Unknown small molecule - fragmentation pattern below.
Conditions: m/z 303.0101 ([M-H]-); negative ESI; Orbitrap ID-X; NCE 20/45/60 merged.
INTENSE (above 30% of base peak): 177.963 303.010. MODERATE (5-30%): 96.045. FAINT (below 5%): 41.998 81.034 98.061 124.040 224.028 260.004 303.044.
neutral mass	304.0182
precursor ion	C12H10Cl2FN2O2-
fragments	177.963 C6H3Cl2FN-, 96.045 C5H6NO-, 41.998 CNO-
diagnostic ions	41.998 = cyanate
formula	C12H11Cl2FN2O2
rdbe	7
groups	amide; lactam; benzene ring; aryl fluoride; aryl chloride
smiles	O=C1CCCC(C(=O)Nc2cc(Cl)c(F)c(Cl)c2)N1
